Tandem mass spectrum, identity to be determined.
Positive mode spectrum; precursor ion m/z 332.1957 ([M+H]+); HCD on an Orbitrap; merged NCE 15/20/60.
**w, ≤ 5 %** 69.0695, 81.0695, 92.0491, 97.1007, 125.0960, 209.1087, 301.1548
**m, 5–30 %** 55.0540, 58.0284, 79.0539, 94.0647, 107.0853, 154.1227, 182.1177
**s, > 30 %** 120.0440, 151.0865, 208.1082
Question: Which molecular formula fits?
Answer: C18H25N3O3
Question: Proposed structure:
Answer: CNC(=O)c1ccc(NC(=O)CNC(=O)CCC2CCCC2)cc1
